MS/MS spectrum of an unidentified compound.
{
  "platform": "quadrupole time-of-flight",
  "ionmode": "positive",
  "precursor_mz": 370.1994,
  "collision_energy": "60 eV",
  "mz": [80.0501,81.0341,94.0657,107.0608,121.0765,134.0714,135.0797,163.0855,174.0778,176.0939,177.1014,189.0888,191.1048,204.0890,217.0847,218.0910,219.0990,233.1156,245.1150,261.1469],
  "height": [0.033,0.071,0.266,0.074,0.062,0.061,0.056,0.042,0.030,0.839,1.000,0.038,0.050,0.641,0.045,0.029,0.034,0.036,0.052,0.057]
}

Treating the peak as [M+H]+ leaves a neutral of 370.1994 - 1.0073 = 369.1921 Da.
Formula: C18H23N7O2, +2.2 ppm, RDBE 11 (one of 48 candidates at 10 ppm).
Candidate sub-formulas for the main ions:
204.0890 C9H10N5O+, loss of C9H14N2O
177.1014 C10H13N2O+, loss of C8H11N5O
176.0939 C8H10N5+, loss of C10H14N2O2
121.0765 C7H9N2+, loss of C11H15N5O2
107.0608 C6H7N2+, loss of C12H17N5O2
94.0657 C6H8N+, loss of C12H16N6O2
81.0341 C5H5O+, loss of C13H19N7O
Everything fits Cc1nc2nc(N)nn2c(C)c1CC(=O)N1CCN(Cc2ccco2)CC1, a C18H23N7O2 molecule.
